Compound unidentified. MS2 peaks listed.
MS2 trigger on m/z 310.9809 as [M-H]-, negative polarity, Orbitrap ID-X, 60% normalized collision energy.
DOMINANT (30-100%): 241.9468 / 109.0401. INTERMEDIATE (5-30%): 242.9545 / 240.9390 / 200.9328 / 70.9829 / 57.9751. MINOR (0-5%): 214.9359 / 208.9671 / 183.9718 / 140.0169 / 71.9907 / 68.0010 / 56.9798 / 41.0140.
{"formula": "C13H10Cl2N2OS", "smiles": "O=C(Nc1nc(-c2ccc(Cl)c(Cl)c2)cs1)C1CC1"}
